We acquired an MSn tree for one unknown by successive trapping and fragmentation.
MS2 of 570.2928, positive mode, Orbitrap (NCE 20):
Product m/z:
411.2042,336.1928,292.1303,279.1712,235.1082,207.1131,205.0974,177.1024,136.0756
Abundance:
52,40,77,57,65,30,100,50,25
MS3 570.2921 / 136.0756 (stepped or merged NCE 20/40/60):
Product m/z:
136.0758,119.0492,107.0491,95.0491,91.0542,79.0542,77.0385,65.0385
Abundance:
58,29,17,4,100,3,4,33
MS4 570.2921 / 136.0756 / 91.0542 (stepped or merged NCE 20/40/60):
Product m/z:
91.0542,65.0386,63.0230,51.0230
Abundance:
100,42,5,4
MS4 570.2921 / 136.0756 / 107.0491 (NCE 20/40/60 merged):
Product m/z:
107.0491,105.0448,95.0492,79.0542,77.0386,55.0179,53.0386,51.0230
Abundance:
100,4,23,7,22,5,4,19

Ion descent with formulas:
C29H40N5O7+, minus C21H30N4O6 gives C8H10NO+, minus CH3NO gives C7H7+
C29H40N5O7+, minus C21H30N4O6 gives C8H10NO+, minus CH3N gives C7H7O+
Fragmented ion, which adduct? [M+H]+
What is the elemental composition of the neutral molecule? C29H39N5O7
Annotated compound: DADLE
Can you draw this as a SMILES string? CC(C)CC(NC(=O)C(Cc1ccccc1)NC(=O)CNC(=O)C(C)NC(=O)C(N)Cc1ccc(O)cc1)C(=O)O
